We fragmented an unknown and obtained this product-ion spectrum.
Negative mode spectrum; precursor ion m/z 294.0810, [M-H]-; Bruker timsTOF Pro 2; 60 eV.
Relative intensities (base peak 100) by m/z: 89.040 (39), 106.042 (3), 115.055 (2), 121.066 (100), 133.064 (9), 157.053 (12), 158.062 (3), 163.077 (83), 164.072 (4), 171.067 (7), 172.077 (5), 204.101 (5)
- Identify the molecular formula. C14H17NO4S
- Which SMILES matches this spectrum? c1ccc(COC)cc1C(=O)NC1(C(=O)O)CCSC1
